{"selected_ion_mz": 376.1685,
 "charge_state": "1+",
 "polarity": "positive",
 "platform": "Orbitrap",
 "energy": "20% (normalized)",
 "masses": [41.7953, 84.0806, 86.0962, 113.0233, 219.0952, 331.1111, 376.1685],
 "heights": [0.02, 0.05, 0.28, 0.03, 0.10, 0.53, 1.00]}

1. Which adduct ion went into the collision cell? [M+H]+
2. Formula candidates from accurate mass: C14H26ClN7OS (+1.1 ppm), C19H25N3O3S (-1.2 ppm), C14H25F4N3O2S (+2.3 ppm), C19H22F5NO (-2.5 ppm), C11H24ClF2N7O3 (+4.0 ppm); 41 CHNOPSFCl formulas within 5 ppm
3. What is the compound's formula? C19H25N3O3S
4. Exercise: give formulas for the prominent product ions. 331.1111 C17H19N2O3S+; 219.0952 C12H15N2S+; 113.0233 C5H5O3+; 86.0962 C5H12N+; 84.0806 C5H10N+
5. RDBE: 9
6. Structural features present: amide; tertiary amine; benzene ring; thiazole
7. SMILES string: Cc1cc(C)c2nc(N(CCCN(C)C)C(=O)C3=COCCO3)sc2c1
